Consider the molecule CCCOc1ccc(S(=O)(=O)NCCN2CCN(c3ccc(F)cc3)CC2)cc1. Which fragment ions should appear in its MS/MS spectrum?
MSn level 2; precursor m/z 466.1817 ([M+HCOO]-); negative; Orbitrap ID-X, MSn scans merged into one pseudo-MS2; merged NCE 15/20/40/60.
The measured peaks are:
+++ (over 30%): 184.0070	155.9885	420.1764 | ++ (5 to 30%): 77.9654	108.0217	214.0540	120.0454	199.0430	107.0377	93.0346	156.9964	92.0267	64.9702 | + (up to 5%): 63.9623	170.9993	297.1273	79.9570	110.0412	44.9977
